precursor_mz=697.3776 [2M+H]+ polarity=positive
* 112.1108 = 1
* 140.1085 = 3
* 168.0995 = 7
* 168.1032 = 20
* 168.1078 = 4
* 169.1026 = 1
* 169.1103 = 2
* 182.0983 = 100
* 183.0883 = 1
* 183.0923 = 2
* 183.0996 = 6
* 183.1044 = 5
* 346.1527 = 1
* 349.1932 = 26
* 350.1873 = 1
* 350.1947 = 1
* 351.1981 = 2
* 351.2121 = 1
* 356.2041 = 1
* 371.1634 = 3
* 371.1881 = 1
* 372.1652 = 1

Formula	C19H25FN2O3
Smiles	O=C(NCC(=O)N1CCOC(c2cccc(F)c2)C1)C1CCCCC1
Name	N-{2-[2-(3-fluorophenyl)morpholin-4-yl]-2-oxoethyl}cyclohexanecarboxamide
Instrument	Bruker timsTOF Pro 2
Collision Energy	40 eV
Ccs	267.6
